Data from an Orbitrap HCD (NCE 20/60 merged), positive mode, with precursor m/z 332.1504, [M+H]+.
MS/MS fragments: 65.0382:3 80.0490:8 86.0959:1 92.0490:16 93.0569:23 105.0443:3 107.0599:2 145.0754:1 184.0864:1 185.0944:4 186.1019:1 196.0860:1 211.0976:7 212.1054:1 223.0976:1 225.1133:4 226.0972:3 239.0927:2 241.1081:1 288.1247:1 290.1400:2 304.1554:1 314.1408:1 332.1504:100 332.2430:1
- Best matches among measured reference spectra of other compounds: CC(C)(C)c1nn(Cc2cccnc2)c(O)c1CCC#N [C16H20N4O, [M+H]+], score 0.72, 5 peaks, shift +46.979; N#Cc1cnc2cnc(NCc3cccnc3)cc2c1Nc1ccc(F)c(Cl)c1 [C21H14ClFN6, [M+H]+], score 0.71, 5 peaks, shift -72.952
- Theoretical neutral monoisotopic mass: 331.1433
- Suggest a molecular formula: C19H17N5O
- Canonical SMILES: Cc1nc(-c2cccnc2)nc2c1CCC(=O)N2Cc1ccncc1
- Proper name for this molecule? 4-METHYL-2-(PYRIDIN-3-YL)-8-[(PYRIDIN-4-YL)METHYL]-5H,6H,7H,8H-PYRIDO[2,3-D]PYRIMIDIN-7-ONE
